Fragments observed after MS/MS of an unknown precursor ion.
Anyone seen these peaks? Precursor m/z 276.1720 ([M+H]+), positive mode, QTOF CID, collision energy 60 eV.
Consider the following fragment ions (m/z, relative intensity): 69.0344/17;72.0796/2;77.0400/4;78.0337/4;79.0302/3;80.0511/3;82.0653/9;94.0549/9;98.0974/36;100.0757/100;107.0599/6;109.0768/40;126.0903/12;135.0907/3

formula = C15H21N3O2
groups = amide, lactam, pyridine
smiles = CC(CC(=O)N(C)c1ccccn1)N1CCCCC1=O
